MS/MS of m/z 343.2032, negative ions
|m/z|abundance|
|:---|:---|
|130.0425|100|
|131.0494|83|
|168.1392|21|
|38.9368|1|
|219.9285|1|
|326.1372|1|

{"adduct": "[M-H]-", "candidate_formulas": "C12H30ClFN6O2 (+0.6 ppm), C20H28N2O3 (+1.4 ppm), C17H29FN2O4 (-1.9 ppm), C15H29ClN6O (+3.9 ppm), C10H29FN8O2S (-3.9 ppm); 27 CHNOPSFCl formulas within 10 ppm", "formula": "C20H28N2O3", "smiles": "CC(C)(C)C(=O)N1CCCC(C(=O)NC2CCc3c(O)cccc32)C1", "name": "1-(2,2-dimethylpropanoyl)-N-(4-hydroxy-2,3-dihydro-1H-inden-1-yl)piperidine-3-carboxamide", "instrument": "Bruker timsTOF Pro 2", "collision_energy": "60 eV", "ccs": "195.7"}
